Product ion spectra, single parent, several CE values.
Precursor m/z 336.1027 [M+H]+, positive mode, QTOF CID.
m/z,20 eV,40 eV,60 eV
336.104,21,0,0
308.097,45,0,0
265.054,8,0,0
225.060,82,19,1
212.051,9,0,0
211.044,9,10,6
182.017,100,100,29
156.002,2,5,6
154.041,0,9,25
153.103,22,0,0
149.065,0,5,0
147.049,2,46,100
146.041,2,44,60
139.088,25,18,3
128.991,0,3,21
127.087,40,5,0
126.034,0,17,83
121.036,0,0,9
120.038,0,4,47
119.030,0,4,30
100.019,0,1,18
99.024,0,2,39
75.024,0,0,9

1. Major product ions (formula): 139.088 C7H11N2O+, 128.991 C6H3ClF+, 127.087 C6H11N2O+
2. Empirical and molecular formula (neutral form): C15H15ClFN5O
3. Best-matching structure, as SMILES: Cc1cc(CN(C)Cc2cn(-c3ccc(F)c(Cl)c3)nn2)no1
